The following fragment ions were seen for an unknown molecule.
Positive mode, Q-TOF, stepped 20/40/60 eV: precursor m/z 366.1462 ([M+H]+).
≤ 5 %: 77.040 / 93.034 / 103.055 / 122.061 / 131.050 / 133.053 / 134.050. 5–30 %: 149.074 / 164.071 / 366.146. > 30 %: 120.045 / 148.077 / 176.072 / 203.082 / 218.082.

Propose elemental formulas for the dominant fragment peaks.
203.082 C11H11N2O2+; 176.072 C10H10NO2+; 149.074 C8H9N2O+; 148.077 C9H10NO+; 120.045 C7H6NO+
The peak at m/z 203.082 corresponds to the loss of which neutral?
C9H9NO2
Formula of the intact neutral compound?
C20H19N3O4
Anyone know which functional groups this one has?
lactam, methoxy, benzene ring
Structure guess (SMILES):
COc1ccccc1-c1noc(CCN2C(=O)C(C)Oc3ccccc32)n1
